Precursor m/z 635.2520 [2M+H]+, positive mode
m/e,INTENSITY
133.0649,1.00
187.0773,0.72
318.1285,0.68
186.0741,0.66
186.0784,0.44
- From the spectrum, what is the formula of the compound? C18H17F2NO2
- Which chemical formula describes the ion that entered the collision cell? C36H35F4N2O4+
- Major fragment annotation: 133.0649 C9H9O+
- Functional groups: amide; alcohol; benzene ring; aryl fluoride
- What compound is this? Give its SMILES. O=C(CCc1cc(F)ccc1F)NC1c2ccccc2CC1O
- Instrument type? Bruker timsTOF Pro 2
- Which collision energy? stepped 20/40/60 eV
- Collision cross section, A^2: 234.0
